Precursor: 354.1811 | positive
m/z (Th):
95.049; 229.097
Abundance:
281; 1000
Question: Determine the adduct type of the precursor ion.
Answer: [M+H]+
Question: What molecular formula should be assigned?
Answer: C20H23N3O3
Question: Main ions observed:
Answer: 229.097 C13H13N2O2+; 95.049 C6H7O+
Question: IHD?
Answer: 11
Question: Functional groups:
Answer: amide, benzene ring, furan, imidazole
Question: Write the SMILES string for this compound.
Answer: Cc1ccoc1CN(C)C(=O)c1ccc2c(c1)[nH]c(=O)n2C1CCCC1
Question: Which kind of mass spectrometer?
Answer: Orbitrap ID-X
Question: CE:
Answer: NCE 20
